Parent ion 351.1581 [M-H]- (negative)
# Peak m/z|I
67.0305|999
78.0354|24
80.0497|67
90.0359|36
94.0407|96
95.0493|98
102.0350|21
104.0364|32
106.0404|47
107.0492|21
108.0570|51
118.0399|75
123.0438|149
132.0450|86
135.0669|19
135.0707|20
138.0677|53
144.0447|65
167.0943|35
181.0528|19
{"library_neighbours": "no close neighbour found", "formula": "C18H20N6O2", "precursor_ion": "C18H19N6O2-", "fragments": "144.0447 C9H6NO-, 138.0677 C6H8N3O-, 132.0450 C8H6NO-, 118.0399 C6H4N3-, 108.0570 C5H6N3-, 94.0407 C4H4N3-, 80.0497 C5H6N-, 67.0305 C3H3N2-", "groups": "amide, methoxy, benzene ring, pyrrolidine, pyrazole", "smiles": "COC1CN(C(=O)c2ccccc2Cn2cccn2)CC1c1c[nH]nn1", "instrument": "Bruker timsTOF Pro 2", "collision_energy": "60 eV", "ccs": "183.3"}
